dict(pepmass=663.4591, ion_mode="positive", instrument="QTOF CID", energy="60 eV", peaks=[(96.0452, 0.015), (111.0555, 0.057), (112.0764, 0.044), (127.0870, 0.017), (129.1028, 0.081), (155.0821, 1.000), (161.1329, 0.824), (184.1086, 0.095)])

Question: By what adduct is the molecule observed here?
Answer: [2M+H]+
Question: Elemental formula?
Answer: C19H29N3O2
Question: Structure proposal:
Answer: Cc1c(C)c(C)c(CNC(=O)NC2CCC(=O)N(C)C2)c(C)c1C
